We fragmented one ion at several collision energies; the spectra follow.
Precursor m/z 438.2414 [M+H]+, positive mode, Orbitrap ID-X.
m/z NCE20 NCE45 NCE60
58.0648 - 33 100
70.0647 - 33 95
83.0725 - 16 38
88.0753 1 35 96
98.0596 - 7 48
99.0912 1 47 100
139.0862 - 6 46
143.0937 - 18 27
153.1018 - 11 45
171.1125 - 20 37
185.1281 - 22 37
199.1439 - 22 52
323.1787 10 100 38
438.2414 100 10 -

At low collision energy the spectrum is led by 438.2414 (C22H36N3O4S+); at high energy, 99.0912 (C5H11N2+) takes over.
Annotated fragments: 323.1787 C17H27N2O2S+, 199.1439 C10H19N2O2+, 185.1281 C9H17N2O2+, 171.1125 C8H15N2O2+, 153.1018 C8H13N2O+, 143.0937 C7H13NO2+, 139.0862 C7H11N2O+, 99.0912 C5H11N2+
Which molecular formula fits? C22H35N3O4S
Enter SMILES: COCCN1CCC(N2CCCN(S(=O)(=O)c3c(C)c(C)cc(C)c3C)CC2)C1=O
Compound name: 1-(2-METHOXYETHYL)-3-[4-(2,3,5,6-TETRAMETHYLBENZENESULFONYL)-1,4-DIAZEPAN-1-YL]PYRROLIDIN-2-ONE
